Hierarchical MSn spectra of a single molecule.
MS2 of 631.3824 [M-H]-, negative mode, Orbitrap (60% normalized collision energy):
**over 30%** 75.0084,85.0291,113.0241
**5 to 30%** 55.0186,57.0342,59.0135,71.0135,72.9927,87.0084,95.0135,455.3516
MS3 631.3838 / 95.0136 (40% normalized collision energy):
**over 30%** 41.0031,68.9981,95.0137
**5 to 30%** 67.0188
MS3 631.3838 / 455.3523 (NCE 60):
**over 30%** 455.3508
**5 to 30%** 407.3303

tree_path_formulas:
C36H55O9-, minus C31H52O7 gives C5H3O2-
C36H55O9-, minus C6H8O6 gives C30H47O3-
Formula: C36H56O9
Np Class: Terpenoids; Triterpenoids
Smiles: C1CC(OC2OC(C(=O)O)C(O)C(O)C2O)C(C)(C)C2CCC3(C)C(CC=C4C5CC(C)(C)CCC5(C(=O)O)CCC43C)C12C
Name: Calenduloside E
Reported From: Hedera taurica, Aralia elata, Hedera helix and 11 more
